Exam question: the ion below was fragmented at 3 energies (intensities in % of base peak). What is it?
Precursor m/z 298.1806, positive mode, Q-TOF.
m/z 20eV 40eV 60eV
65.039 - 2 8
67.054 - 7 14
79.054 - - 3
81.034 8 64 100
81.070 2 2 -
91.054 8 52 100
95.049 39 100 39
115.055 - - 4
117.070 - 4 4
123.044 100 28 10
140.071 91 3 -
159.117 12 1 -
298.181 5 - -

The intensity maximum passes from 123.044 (C7H7O2+) at low energy to 91.054 (C7H7+) at high energy.
{"adduct": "[M+H]+", "fragments": "159.117 C12H15+; 140.071 C7H10NO2+; 123.044 C7H7O2+; 95.049 C6H7O+; 91.054 C7H7+; 81.034 C5H5O+; 67.054 C5H7+", "formula": "C19H23NO2", "smiles": "C1CCC(Cc2ccccc2)(NC(=O)CCc2ccoc2)C1"}
